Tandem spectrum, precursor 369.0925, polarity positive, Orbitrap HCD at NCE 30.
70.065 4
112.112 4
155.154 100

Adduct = [M+H]+
Formula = C15H21BrN4O2
Precursor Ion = C15H22BrN4O2+
Fragments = 155.154 C9H19N2+; 112.112 C7H14N+; 70.065 C4H8N+
Groups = tertiary amine, piperazine, furan, aryl bromide
Smiles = C1CN(CC(C)C)CCN1Cc1nnc(-c2ccc(Br)o2)o1
